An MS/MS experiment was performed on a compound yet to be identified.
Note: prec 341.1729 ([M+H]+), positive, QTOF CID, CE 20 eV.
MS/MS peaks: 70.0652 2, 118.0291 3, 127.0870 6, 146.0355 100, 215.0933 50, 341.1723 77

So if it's [M+H]+, the molecule itself is 341.1729 - 1.0073 = 340.1656 Da.
49 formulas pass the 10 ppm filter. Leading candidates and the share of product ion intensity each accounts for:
C14H21FN6O3 -0.9 ppm, 100%
C17H20N6O2 +2.5 ppm, 100%
C12H21ClN10 +5.0 ppm, 100%
C16H24N2O6 +6.4 ppm, 100%
C12H18F2N10 -8.2 ppm, 100%
Both C17H20N6O2 and C12H21ClN10 annotate the same product ions, yet the formula is C17H20N6O2 (+2.5 ppm, RDBE 11).
The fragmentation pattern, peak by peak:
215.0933 C11H11N4O+, loss of C6H10N2O
146.0355 C7H4N3O+, loss of C10H17N3O
127.0870 C6H11N2O+, loss of C11H10N4O
118.0291 C7H4NO+, loss of C10H17N5O
Everything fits COc1c(C2CCCN2C(=O)c2ccc3[nH]nnc3c2)c(C)nn1C, a C17H20N6O2 molecule.
